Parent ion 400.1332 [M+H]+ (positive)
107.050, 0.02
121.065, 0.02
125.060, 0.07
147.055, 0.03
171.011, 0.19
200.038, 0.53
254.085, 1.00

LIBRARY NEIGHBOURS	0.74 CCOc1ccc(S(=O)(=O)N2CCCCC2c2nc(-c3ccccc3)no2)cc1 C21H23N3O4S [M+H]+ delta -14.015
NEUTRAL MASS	399.1253
FORMULA	C20H21N3O4S
SMILES	COc1cccc(S(=O)(=O)N2CCCC(n3cnc4ccccc4c3=O)C2)c1
INSTRUMENT	Orbitrap ID-X
COLLISION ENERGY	NCE 30%
